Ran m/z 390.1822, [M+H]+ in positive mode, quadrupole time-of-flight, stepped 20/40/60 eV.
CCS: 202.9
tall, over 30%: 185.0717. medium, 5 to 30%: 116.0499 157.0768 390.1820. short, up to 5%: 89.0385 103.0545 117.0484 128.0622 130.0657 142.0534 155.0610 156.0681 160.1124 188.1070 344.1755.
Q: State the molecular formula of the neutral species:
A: C23H23N3O3
Q: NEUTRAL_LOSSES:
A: CH2O2 (formic acid (or H2O + CO)) to 344.1755
Q: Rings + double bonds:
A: 14
Q: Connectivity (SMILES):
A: Cc1ccnn1-c1ccc(C(=O)N2CCC(C(=O)O)(c3ccccc3)CC2)cc1
Q: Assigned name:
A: 1-[4-(5-methyl-1H-pyrazol-1-yl)benzoyl]-4-phenylpiperidine-4-carboxylic acid
